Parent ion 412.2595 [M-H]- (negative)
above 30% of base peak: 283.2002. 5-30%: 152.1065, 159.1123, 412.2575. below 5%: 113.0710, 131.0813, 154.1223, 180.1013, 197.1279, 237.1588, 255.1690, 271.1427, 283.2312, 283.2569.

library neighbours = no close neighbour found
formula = C24H35N3O3
precursor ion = C24H34N3O3-
fragments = 283.2002 C15H27N2O3-, 271.1427 C16H19N2O2-, 159.1123 C7H15N2O2-
name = N-(3-ETHOXYPROPYL)-3-(1H-INDOL-3-YL)-2-[(4-METHYLCYCLOHEXYL)FORMAMIDO]PROPANAMIDE
smiles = CCOCCCNC(=O)C(Cc1c[nH]c2ccccc12)NC(=O)C1CCC(C)CC1
instrument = Orbitrap ID-X
collision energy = NCE 30
